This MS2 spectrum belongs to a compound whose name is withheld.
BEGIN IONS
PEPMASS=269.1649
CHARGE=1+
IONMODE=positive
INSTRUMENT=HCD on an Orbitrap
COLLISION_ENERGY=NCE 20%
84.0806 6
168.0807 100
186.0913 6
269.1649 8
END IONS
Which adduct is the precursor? [M+H]+. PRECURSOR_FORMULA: C17H21N2O+. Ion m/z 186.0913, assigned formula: C12H12NO+. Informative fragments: 84.0806 = tetrahydropyridinium (piperidine type). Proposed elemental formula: C17H20N2O. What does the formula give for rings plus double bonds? 9. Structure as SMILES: c1ccc(C(OC2CCNCC2)c2ccccn2)cc1. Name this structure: 2-(Phenyl(piperidin-4-yloxy)methyl)pyridine.
